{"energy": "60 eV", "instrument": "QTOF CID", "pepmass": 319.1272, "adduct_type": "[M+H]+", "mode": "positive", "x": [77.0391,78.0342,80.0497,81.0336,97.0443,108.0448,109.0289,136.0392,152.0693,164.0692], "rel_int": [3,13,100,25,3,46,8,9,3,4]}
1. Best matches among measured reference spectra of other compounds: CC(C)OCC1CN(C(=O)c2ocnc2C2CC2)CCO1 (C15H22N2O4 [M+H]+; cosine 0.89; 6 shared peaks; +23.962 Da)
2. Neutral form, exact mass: 318.1191
3. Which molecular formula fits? C14H17F3N2O3
4. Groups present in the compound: amide, alcohol, piperidine, trifluoromethyl
5. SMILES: C1CC(C(F)(F)F)C(CO)CN1C(=O)c1ocnc1C1CC1
